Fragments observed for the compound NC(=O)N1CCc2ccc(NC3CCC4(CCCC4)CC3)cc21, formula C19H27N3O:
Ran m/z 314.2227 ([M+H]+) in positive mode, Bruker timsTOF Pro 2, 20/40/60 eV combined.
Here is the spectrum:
msms = [(178.099,1.00,"C9H12N3O+"),(161.072,0.36,"C9H9N2O+"),(314.223,0.34,"C19H28N3O+"),(135.092,0.19,"C8H11N2+"),(143.061,0.15,"C9H7N2+"),(81.071,0.10,"C6H9+"),(95.086,0.09,"C7H11+"),(133.077,0.07,"C8H9N2+"),(118.066,0.06,"C8H8N+"),(116.051,0.04,"C8H6N+"),(79.056,0.02,"C6H7+"),(117.058,0.02,"C8H7N+")]
Collision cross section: 184.7
